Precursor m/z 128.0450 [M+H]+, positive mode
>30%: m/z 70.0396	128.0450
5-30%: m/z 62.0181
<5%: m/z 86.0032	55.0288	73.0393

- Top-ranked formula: C4H5N3O2
- Main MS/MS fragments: 70.0396 C2H4N3+
- MS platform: Orbitrap ID-X
- Energy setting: NCE 30
